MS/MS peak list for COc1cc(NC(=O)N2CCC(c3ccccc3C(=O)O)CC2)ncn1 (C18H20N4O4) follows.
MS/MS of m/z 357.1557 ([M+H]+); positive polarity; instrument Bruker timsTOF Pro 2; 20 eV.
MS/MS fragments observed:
143.085	3
152.046	46
188.107	8
206.118	100
232.097	7
357.157	98
